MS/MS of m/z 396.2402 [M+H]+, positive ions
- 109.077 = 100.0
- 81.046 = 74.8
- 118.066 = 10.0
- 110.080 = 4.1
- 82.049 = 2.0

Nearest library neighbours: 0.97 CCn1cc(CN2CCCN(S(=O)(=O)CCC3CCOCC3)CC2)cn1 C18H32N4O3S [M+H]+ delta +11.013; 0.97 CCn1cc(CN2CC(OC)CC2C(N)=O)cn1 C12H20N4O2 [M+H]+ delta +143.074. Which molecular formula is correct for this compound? C22H29N5O2. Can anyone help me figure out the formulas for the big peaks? 118.066 C8H8N+; 109.077 C6H9N2+; 81.046 C4H5N2+. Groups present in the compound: amide, tertiary amine, benzene ring, pyrazole. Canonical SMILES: CCn1cc(CN2CCCN(C(=O)C3Cc4ccccc4N3C(C)=O)CC2)cn1. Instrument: Bruker timsTOF Pro 2. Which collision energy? 60 eV. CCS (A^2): 195.5.
